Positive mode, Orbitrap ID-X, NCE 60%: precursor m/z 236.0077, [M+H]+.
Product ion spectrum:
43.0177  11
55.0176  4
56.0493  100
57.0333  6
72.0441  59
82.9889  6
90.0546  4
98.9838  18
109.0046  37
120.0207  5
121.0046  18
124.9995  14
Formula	C3H11NO7P2
Groups	alcohol; primary amine
Smiles	NCCC(O)(P(=O)(O)O)P(=O)(O)O
Name	Pamidronic acid
